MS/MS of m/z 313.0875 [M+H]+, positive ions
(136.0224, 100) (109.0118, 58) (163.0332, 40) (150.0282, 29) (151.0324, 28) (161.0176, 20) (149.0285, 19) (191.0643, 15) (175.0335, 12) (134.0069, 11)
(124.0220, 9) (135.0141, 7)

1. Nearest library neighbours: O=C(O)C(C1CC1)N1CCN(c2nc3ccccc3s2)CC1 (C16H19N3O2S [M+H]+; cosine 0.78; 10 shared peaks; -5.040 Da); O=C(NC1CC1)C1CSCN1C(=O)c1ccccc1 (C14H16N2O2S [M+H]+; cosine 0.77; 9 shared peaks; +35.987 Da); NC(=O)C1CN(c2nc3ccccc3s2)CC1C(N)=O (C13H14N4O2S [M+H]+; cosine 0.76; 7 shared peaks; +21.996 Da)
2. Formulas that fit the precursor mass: C11H21O6PS (+1.9 ppm), C8H11F3N6O4 (+2.7 ppm), C14H12N6OS (+2.9 ppm), C12H15F3O6 (-5.9 ppm); 69 CHNOPSFCl formulas within 10 ppm
3. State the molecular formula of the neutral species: C14H12N6OS
4. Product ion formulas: 191.0643 C10H11N2S+, 163.0332 C8H7N2S+, 161.0176 C8H5N2S+, 151.0324 C7H7N2S+, 136.0224 C7H6NS+
5. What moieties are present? amide; nitrile; benzene ring; thiazole
6. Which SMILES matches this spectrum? CCN(C(=O)Cn1cnc(C#N)n1)c1nc2ccccc2s1
7. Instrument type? Bruker timsTOF Pro 2
8. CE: 60 eV
9. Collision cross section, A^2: 173.2
